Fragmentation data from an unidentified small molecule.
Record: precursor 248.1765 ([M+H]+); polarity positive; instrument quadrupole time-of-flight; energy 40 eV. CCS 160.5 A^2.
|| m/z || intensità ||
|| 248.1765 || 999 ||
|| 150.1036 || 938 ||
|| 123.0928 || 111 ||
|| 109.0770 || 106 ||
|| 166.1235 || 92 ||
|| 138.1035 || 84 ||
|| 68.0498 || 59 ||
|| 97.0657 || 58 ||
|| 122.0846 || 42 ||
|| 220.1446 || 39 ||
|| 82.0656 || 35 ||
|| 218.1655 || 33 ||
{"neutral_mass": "247.1685", "precursor_ion": "C14H22N3O+", "fragments": "220.1446 C12H18N3O+, 150.1036 C8H12N3+, 138.1035 C7H12N3+, 123.0928 C7H11N2+, 122.0846 C7H10N2+, 109.0770 C6H9N2+, 97.0657 C6H9O+, 68.0498 C4H6N+", "neutral_losses": "C2H4 (ethylene) to 220.1446", "formula": "C14H21N3O", "smiles": "C1N(c2nc(C)nc(C)c2C)CCC12CCOC2"}
